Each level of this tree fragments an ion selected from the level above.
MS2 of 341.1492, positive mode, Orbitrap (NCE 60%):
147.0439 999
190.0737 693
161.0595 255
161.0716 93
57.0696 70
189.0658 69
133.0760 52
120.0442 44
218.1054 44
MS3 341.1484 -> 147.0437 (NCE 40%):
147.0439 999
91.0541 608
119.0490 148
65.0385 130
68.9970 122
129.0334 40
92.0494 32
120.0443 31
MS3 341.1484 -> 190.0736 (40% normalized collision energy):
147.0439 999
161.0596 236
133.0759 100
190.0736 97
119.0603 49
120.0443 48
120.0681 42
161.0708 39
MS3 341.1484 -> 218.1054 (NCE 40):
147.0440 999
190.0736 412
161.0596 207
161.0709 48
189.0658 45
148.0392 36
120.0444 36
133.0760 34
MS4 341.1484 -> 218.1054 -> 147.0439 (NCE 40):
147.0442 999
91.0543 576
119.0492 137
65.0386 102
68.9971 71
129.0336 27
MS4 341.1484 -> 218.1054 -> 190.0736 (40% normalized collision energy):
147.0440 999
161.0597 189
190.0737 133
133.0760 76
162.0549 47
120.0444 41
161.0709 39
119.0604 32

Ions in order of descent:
C19H21N2O4+ -(C9H11O2)-> C10H10N2O2+
C19H21N2O4+ -(C7H7O2)-> C12H14N2O2+ -(C2H4)-> C10H10N2O2+
Question: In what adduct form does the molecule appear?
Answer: [M+H]+
Question: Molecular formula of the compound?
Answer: C19H20N2O4
Question: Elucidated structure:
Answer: CCOc1ccc(-c2n[nH]c(C)c2Oc2cccc(OC)c2)c(O)c1
